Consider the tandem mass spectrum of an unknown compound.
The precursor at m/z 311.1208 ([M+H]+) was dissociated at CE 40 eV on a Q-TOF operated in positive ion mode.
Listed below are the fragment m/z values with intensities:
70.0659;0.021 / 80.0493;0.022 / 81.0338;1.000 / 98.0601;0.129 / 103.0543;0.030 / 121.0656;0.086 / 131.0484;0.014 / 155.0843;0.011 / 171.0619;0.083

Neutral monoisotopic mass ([M+H]+): 311.1208 - 1.0073 = 310.1135 Da
45 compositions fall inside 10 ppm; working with C15H16F2N2O3 (+2.0 ppm; RDBE 8).
Fragment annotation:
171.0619 C9H9F2O+, loss of C6H8N2O2
103.0543 C8H7+, loss of C7H10F2N2O3
98.0601 C5H8NO+, loss of C10H9F2NO2
81.0338 C5H5O+, loss of C10H12F2N2O2
Our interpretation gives 1-{2-[4-(difluoromethoxy)phenyl]ethyl}-3-[(furan-2-yl)methyl]urea (C15H16F2N2O3): O=C(NCCc1ccc(OC(F)F)cc1)NCc1ccco1
